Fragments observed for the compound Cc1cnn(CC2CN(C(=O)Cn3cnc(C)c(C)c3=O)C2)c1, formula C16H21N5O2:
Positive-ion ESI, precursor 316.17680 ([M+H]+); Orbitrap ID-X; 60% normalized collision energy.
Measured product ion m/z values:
68.04906 = 85
69.03309 = 32
95.05994 = 57
107.05993 = 25
135.09133 = 27
137.07053 = 100
152.11781 = 95
153.10188 = 25
155.08108 = 43
164.11797 = 32
165.06560 = 44
178.09727 = 57
